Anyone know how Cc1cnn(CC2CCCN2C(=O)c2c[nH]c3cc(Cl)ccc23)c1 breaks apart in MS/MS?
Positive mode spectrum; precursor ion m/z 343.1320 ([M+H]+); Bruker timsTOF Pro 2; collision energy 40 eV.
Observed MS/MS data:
major, >30%: 84.081 [C5H10N+] / 178.006 [C9H5ClNO+] / 261.079 [C14H14ClN2O+]. moderate, 5-30%: 150.011 [C8H5ClN+] / 166.134 [C9H16N3+].
Ion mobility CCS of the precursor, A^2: 184.7
